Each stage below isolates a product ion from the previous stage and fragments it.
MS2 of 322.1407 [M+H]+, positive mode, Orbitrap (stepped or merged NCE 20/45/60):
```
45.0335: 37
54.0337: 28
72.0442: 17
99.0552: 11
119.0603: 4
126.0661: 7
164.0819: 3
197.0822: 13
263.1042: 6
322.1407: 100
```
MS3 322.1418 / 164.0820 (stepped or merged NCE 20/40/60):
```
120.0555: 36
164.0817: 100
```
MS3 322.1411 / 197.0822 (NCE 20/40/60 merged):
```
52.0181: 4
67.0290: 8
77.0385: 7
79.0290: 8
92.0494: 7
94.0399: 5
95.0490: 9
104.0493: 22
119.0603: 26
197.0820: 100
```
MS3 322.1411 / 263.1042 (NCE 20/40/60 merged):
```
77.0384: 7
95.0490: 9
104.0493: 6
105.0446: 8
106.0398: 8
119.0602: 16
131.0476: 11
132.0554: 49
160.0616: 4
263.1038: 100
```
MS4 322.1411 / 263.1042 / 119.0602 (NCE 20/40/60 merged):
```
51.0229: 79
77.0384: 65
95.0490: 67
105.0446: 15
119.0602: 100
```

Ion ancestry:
C16H16N7O+, minus C5H7N3O gives C11H9N4+
FORMULA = C16H15N7O
SMILES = OCCn1cc(Nc2ccc3nnc(-c4ccccc4)n3n2)cn1
